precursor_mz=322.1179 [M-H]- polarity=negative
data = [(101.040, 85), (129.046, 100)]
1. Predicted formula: C16H16F3N3O
2. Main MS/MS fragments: 129.046 C8H5N2-
3. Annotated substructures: amide, benzene ring, trifluoromethyl
4. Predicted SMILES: O=C(NCC1(C(F)(F)F)CCCC1)c1cnnc2ccccc12
5. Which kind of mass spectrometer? Bruker timsTOF Pro 2
6. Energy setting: 40 eV
7. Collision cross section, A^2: 169.9
